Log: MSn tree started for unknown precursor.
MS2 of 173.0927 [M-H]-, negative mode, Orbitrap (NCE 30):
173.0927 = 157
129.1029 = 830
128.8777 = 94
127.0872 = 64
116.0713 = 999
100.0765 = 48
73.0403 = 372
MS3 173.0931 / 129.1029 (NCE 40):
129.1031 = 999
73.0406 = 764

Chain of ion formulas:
C7H13N2O3-, minus CO2 gives C6H13N2O-
Q: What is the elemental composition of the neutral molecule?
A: C7H14N2O3
Q: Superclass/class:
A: Carboxylic acids and derivatives / Amino acids, peptides, and analogues
Q: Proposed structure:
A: CC(C)C(NC(=O)CN)C(=O)O
Q: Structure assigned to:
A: Glycyl-L-valine
